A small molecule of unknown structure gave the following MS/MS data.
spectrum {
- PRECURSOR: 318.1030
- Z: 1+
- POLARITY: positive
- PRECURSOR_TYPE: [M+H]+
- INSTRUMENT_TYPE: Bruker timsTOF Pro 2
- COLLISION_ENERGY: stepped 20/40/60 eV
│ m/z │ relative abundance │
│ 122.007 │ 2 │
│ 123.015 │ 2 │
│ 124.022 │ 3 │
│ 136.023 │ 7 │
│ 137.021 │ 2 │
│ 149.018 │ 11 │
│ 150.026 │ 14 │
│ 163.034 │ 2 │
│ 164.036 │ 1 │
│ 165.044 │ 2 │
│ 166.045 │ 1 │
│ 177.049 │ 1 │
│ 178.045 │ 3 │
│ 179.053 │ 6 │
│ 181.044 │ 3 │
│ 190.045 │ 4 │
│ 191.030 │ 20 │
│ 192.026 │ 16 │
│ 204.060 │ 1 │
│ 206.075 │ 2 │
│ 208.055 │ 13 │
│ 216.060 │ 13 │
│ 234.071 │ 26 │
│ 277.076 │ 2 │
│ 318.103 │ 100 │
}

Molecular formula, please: C14H15N5O2S
Tentative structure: Cc1nnc(C2CC(O)CN2c2ncnc3sc(C)cc23)o1
Compound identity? (3R,5R)-5-(5-methyl-1,3,4-oxadiazol-2-yl)-1-{6-methylthieno[2,3-d]pyrimidin-4-yl}pyrrolidin-3-ol
